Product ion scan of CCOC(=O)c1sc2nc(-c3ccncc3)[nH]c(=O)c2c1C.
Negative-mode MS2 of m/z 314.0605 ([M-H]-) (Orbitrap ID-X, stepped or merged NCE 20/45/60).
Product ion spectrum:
major: [242.0389 [C12H8N3OS-] 314.0604 [C15H12N3O3S-]]
moderate: [65.9980 136.9936 241.0310]
minor: [78.0344 [C5H4N-] 94.9956 110.0066 209.0593 286.0291 [C13H8N3O3S-]]
